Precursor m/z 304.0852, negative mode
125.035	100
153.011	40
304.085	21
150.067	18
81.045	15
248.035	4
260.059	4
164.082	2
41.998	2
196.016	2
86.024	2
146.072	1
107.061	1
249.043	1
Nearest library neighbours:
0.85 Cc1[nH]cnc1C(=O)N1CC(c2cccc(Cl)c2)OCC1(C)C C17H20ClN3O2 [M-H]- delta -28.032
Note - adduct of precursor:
[M-H]-
Monoisotopic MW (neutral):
305.0931
Which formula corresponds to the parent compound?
C15H16ClN3O2
Write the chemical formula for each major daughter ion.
153.011 C8H6ClO-, 150.067 C7H8N3O-, 81.045 C4H5N2-
What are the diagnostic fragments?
41.998 = cyanate
Report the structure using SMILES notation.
Cc1cc(C(=O)N2CCOC(c3ccc(Cl)cc3)C2)n[nH]1
Instrument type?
Orbitrap ID-X
CE:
20% (normalized)
